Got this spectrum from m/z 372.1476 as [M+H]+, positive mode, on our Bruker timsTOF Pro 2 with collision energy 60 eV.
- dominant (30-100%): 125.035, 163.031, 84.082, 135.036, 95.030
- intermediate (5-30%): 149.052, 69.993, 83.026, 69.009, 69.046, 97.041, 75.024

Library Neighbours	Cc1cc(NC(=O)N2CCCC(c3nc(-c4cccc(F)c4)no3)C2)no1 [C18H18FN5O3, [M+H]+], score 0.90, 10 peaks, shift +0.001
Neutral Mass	371.1394
Candidate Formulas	C13H21F4N5OS (+0.1 ppm), C10H20ClF2N9O2 (+1.8 ppm), C18H18FN5O3 (+2.6 ppm), C13H24F3N5S2 (-5.9 ppm); 76 CHNOPSFCl formulas within 10 ppm
Formula	C18H18FN5O3
Fragments	163.031 C8H4FN2O+; 135.036 C7H4FN2+; 84.082 C5H10N+
Smiles	Cc1cc(NC(=O)N2CCCC(c3nc(-c4ccc(F)cc4)no3)C2)no1
Name	3-[3-(4-fluorophenyl)-1,2,4-oxadiazol-5-yl]-N-(5-methyl-1,2-oxazol-3-yl)piperidine-1-carboxamide
